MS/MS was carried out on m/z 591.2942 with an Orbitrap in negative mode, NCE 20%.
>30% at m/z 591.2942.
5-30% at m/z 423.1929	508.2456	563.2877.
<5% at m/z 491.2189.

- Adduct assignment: [M-H]-
- Formula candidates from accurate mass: C32H36N10O2 (-1.3 ppm), C24H50Cl2N4O8 (+1.5 ppm), C18H42ClF5N10O4 (+2.6 ppm), C32H49O6PS (+4.6 ppm); 205 CHNOPSFCl formulas within 5 ppm
- Which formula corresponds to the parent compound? C32H36N10O2
- Which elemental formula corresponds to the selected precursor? C32H35N10O2-
- Which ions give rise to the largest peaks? 508.2456 C29H30N7O2-; 491.2189 C29H27N6O2-; 423.1929 C25H23N6O-
- Chemical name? Targapremir-210
- Write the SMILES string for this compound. CN1CCN(c2ccc3nc(-c4ccc5nc(-c6cccc(OCCCC(=O)NCCCN=[N+]=[N-])c6)[nH]c5c4)[nH]c3c2)CC1
